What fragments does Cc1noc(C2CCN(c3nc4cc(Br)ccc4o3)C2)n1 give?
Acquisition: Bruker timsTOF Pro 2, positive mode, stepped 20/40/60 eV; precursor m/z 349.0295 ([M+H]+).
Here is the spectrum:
major [30-100%] at m/z 274.982, 292.993, 349.030 [C14H14BrN4O2+].
moderate [5-30%] at m/z 168.069 [C11H8N2+], 169.076 [C11H9N2+], 197.956 [C7H5BrNO+], 224.967 [C8H6BrN2O+], 247.971 [C11H7BrNO+], 264.998 [C11H10BrN2O+], 290.977.
minor [0-5%] at m/z 142.950, 167.945 [C6H3BrN+], 169.053, 185.071 [C11H9N2O+], 196.064, 212.967 [C7H6BrN2O+], 222.951 [C8H4BrN2O+], 235.971 [C10H7BrNO+], 236.967 [C9H6BrN2O+], 262.982 [C11H8BrN2O+].
